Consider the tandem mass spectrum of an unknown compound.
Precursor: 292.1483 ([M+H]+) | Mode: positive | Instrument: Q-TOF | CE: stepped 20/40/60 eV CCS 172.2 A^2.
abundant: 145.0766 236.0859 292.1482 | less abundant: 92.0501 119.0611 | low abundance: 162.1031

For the [M+H]+ case the neutral comes to 292.1483 - 1.0073 = 291.1410 Da.
10 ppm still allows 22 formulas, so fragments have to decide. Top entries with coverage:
C15H21N3OS +1.7 ppm, 100%
C14H23ClFNO2 +3.1 ppm, 100%
C17H22ClNO +7.0 ppm, 100%
C8H18FN9S +7.0 ppm, 100%
C16H22NO2P +7.6 ppm, 100%
Coverage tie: C15H21N3OS and C17H22ClNO. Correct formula C15H21N3OS, mass error +1.7 ppm, RDBE 7.
How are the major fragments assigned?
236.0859 C11H14N3OS+, loss of butene (C4H8)
162.1031 C9H12N3+, loss of C6H10OS
145.0766 C9H9N2+, loss of C6H13NOS
119.0611 C7H7N2+, loss of C8H15NOS
Hence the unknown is c12ccccc1nc(C(C)NC(=O)CSC(C)(C)C)[nH]2, corresponding to C15H21N3OS.
Note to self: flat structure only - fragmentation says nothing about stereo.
